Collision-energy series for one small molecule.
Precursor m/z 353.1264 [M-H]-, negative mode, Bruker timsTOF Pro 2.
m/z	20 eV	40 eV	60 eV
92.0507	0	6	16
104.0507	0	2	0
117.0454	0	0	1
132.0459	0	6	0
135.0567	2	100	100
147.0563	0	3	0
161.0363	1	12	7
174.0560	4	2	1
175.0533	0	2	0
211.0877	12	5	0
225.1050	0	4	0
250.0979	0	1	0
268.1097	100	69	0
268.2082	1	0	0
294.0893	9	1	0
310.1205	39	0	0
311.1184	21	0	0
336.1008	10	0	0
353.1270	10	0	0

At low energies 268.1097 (C15H14N3O2-) dominates the spectrum; 135.0567 (C7H7N2O-) does so at high energies.
Which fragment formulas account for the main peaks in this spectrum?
311.1184 C16H15N4O3-, 310.1205 C17H16N3O3-, 268.1097 C15H14N3O2-, 161.0363 C8H5N2O2-, 135.0567 C7H7N2O-, 92.0507 C6H6N-
Formula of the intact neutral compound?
C18H18N4O4
SMILES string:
CC(=O)N(CC(=O)Nc1cccc(C(=O)NC(N)=O)c1)c1ccccc1
